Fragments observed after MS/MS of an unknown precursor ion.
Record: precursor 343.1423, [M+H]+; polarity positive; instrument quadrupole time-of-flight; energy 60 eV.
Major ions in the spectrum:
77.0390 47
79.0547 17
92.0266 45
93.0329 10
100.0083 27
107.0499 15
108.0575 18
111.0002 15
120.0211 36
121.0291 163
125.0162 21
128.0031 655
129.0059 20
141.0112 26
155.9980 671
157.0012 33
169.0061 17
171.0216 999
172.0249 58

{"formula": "C16H23ClN2O4", "smiles": "CCOc1c(Cl)cc(CN2CCOC(C)C2C(N)=O)cc1OC"}
